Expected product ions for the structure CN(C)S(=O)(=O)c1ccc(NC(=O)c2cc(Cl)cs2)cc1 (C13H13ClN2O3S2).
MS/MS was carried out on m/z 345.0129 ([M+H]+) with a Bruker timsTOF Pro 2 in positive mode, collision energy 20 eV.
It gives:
144.9515: 9 (C5H2ClOS+)
235.9941: 34 (C11H7ClNOS+)
251.9881: 7
263.9994: 4
299.9550: 100 (C11H7ClNO3S2+)
345.0135: 10 (C13H14ClN2O3S2+)
